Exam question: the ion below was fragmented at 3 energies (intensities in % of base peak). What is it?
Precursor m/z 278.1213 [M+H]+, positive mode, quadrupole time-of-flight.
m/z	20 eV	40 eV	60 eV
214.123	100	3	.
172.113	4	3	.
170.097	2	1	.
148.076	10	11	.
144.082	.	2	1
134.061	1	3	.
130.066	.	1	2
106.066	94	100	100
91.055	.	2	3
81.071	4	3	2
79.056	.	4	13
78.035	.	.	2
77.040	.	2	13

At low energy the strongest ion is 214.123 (C14H16NO+), but at high energy 106.066 (C7H8N+) outgrows it.
- Peak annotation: 214.123 C14H16NO+; 148.076 C9H10NO+; 106.066 C7H8N+; 79.056 C6H7+; 77.040 C6H5+
- Anyone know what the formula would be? C15H19NO2S
- Please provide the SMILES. CS(=O)Cc1ccccc1NC(=O)CC1C=CCC1
- Molecule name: 2-(cyclopent-2-en-1-yl)-N-[2-(methanesulfinylmethyl)phenyl]acetamide
